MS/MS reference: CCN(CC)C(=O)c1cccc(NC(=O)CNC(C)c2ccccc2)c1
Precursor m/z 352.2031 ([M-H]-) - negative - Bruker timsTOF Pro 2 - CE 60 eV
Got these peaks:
masses = [91.0428, 92.0509, 117.0457, 118.0656, 119.0738, 120.0480, 131.0377, 132.0446, 162.0798, 163.0882, 163.1244, 189.1038, 191.1192, 231.1150]
heights = [0.81, 0.68, 0.03, 0.17, 0.09, 0.03, 0.04, 0.03, 0.24, 0.70, 0.15, 0.02, 1.00, 0.09]
label = ["C6H5N-", "C6H6N-", "C7H5N2-", "C8H8N-", "C8H9N-", "", "C8H5NO-", "C8H6NO-", "C9H10N2O-", "C9H11N2O-", "C10H15N2-", "C11H13N2O-", "C11H15N2O-", "C13H15N2O2-"]
CCS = 197.1
